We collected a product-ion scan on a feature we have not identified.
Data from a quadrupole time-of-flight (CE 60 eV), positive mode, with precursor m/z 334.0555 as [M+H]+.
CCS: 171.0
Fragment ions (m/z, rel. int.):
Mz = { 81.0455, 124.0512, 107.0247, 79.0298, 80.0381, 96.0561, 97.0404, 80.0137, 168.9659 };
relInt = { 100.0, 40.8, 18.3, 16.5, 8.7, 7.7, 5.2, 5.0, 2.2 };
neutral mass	333.0477
precursor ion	C15H17BrN3O+
fragments	124.0512 C5H6N3O+; 107.0247 C5H3N2O+; 81.0455 C4H5N2+
formula	C15H16BrN3O
smiles	c1cc(C(=O)NC(C)(C)Cc2ccc(Br)cc2)cnn1
name	N-[1-(4-bromophenyl)-2-methylpropan-2-yl]pyridazine-4-carboxamide
